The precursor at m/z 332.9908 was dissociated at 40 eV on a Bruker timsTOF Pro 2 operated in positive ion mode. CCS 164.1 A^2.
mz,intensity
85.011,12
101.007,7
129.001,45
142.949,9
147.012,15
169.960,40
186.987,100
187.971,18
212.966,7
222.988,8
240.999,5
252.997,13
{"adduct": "[M+H]+", "formula": "C11H13BrN2O3S", "groups": "amide, sulfone, pyridine, aryl bromide", "smiles": "Cc1nc(NC(=O)C2CCS(=O)(=O)C2)ccc1Br"}
